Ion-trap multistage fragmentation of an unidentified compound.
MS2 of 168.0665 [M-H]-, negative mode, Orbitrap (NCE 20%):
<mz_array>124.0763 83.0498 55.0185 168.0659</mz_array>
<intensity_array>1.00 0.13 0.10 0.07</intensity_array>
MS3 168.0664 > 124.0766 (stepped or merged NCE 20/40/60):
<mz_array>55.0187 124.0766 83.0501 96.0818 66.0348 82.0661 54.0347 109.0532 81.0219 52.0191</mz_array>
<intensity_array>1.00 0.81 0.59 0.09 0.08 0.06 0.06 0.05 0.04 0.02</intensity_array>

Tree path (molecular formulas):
C8H10NO3- -(CO2)-> C7H10NO-
1. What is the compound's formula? C8H11NO3
2. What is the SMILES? Cc1nc(C(C)C)oc1C(=O)O
